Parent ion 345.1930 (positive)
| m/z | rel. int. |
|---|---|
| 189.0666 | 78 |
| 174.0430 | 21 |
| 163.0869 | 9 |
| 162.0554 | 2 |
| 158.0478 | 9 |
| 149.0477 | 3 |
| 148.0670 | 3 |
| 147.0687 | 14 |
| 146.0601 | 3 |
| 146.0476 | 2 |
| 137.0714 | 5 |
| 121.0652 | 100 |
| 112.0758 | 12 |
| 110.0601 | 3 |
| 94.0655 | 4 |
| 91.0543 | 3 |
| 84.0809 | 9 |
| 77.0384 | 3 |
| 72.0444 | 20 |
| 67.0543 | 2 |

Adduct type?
[M+H]+
Candidate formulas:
C18H24N4O3 (+2.6 ppm), C14H29FO8 (+3.1 ppm), C15H25F5N2O (-8.7 ppm), C23H24N2O (-9.1 ppm), C11H29N4O6P (+9.4 ppm); 42 CHNOPSFCl formulas within 10 ppm
Elemental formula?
C18H24N4O3
Q: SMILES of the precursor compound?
COc1ccc(Cc2noc(C3CCN(C(=O)N(C)C)CC3)n2)cc1
Instrument:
Bruker timsTOF Pro 2
Energy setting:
40 eV
CCS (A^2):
177.4
